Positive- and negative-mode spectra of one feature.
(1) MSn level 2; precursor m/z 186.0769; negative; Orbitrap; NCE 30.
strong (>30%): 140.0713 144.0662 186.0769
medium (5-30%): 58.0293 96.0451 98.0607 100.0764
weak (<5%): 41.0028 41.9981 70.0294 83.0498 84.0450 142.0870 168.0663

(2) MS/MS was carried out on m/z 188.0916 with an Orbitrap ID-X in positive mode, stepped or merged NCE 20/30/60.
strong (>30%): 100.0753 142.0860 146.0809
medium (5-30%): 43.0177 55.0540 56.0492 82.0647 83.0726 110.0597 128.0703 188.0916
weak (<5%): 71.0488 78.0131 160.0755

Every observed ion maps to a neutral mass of 187.0842 from 186.0769 as [M-H]-; 187.0843 from 188.0916 as [M+H]+.
{"formula": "C8H13NO4", "fragments": "from the [M+H]+ precursor, 146.0809 C6H12NO3+; 142.0860 C7H12NO2+; 128.0703 C6H10NO2+; 100.0753 C5H10NO+; 56.0492 C3H6N+", "smiles": "CC(=O)N1CCCC(O)(C(=O)O)C1", "name": "1-acetyl-3-hydroxypiperidine-3-carboxylic acid"}
